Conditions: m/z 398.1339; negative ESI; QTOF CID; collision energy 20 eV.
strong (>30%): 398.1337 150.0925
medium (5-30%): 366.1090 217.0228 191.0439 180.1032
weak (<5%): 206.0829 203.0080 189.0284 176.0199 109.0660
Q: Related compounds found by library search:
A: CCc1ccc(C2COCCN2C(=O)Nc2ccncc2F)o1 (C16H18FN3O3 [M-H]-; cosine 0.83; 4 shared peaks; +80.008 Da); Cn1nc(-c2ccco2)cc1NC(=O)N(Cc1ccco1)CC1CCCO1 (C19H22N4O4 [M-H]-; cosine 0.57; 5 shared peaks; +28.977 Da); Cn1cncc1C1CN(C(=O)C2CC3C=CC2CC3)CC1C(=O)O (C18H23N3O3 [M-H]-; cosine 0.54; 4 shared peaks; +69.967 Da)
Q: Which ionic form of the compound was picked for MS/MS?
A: [M-H]-
Q: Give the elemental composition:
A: C18H20F3N3O4
Q: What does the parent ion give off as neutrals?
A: CH4O (methanol) to 366.1090
Q: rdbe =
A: 9
Q: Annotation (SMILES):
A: CCc1ccc(C2COCCN2C(=O)Nc2cnc(C(F)(F)F)cc2OC)o1
